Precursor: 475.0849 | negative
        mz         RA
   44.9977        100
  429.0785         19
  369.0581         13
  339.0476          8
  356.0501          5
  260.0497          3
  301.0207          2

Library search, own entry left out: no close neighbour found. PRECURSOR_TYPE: [M+HCOO]-. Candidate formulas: C20H19ClN4O3S (+0.1 ppm), C22H16F2O7 (+0.7 ppm), C26H19FOS2 (+1.3 ppm), C13H22Cl2FN6O3P (+3.5 ppm); 161 CHNOPSFCl formulas within 5 ppm. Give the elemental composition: C20H19ClN4O3S. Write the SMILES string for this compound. s1c(CO)c(C)c2c1-n1c(C)nnc1C(CC(=O)OC)N=C2c1ccc(Cl)cc1. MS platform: Orbitrap ID-X, MSn scans merged into one pseudo-MS2. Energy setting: merged NCE 15/20/40/60.
